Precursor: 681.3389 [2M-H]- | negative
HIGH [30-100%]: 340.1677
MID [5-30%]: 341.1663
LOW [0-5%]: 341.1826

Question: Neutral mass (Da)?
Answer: 341.1739
Question: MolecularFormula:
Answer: C19H23N3O3
Question: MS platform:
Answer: Bruker timsTOF Pro 2
Question: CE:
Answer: 20 eV
Question: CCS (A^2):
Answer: 258.2
